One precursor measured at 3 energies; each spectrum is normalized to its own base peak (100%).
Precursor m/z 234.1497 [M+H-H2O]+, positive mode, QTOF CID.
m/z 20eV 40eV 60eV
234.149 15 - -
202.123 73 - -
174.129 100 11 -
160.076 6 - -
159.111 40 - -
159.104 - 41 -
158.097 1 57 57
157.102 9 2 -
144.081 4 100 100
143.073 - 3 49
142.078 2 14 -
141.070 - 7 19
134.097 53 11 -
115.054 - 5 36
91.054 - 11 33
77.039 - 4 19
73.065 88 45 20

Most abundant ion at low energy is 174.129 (C12H16N+); at high energy it is 144.081 (C10H10N+).
Interpreted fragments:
202.123 C13H16NO+, 174.129 C12H16N+, 159.104 C11H13N+, 158.097 C11H12N+, 144.081 C10H10N+, 143.073 C10H9N+, 134.097 C9H12N+, 115.054 C9H7+
Formula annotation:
C14H21NO3
SMILES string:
Cc1cc(C)c(NC(=O)C(C)(C)OC)cc1CO
